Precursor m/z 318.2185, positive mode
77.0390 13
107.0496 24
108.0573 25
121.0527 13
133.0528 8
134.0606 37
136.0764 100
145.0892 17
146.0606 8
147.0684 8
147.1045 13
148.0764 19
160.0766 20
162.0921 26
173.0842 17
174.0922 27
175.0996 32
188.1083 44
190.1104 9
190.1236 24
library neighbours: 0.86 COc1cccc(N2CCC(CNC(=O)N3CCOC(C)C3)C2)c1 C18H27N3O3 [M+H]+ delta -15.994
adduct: [M+H]+
neutral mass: 317.2103
formula: C18H27N3O2
precursor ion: C18H28N3O2+
fragments: 190.1236 C12H16NO+; 188.1083 C12H14NO+; 175.0996 C11H13NO+; 174.0922 C11H12NO+; 162.0921 C10H12NO+; 136.0764 C8H10NO+; 134.0606 C8H8NO+; 107.0496 C7H7O+
rdbe: 7
smiles: COc1cccc(N2CCC(CNC(=O)NC3CCCC3)C2)c1
name: 1-cyclopentyl-3-{[1-(3-methoxyphenyl)pyrrolidin-3-yl]methyl}urea
instrument: Bruker timsTOF Pro 2
collision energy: 60 eV
ccs: 180.0
